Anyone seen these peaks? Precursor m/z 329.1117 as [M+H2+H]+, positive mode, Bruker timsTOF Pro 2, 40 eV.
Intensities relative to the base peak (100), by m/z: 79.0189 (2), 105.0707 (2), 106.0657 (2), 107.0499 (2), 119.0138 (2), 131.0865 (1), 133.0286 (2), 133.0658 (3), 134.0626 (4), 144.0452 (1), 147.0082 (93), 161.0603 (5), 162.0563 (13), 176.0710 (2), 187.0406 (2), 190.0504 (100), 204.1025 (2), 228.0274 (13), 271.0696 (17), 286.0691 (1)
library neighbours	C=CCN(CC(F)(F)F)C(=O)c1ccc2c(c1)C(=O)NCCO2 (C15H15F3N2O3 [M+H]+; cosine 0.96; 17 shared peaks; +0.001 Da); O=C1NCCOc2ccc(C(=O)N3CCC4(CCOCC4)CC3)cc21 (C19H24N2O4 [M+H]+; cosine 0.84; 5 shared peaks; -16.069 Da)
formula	C17H14N2O5
precursor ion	C17H17N2O5+
fragments	190.0504 C10H8NO3+; 162.0563 C9H8NO2+; 147.0082 C8H3O3+; 134.0626 C8H8NO+
smiles	COC(=O)c1ccc(NC(=O)Cn2ccc3occc3c2=O)cc1
